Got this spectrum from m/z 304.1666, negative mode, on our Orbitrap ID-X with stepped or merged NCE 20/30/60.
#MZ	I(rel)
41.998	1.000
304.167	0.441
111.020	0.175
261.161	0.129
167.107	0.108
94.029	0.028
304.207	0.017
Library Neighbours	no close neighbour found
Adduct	[M-H]-
Formula	C16H23N3O3
Fragments	111.020 C4H3N2O2-, 41.998 CNO-
Diagnostic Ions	41.998 = cyanate
Smiles	O=C(NCCn1ccc(=O)[nH]c1=O)C1CC1C1CCCCC1
